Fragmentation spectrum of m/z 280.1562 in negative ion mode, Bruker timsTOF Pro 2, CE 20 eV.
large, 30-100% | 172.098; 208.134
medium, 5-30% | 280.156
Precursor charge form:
[M-H]-
Elemental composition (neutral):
C15H23NO4
Structure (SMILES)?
O=C(O)CCN(C(=O)CC1C=CCC1)C1CCOCC1
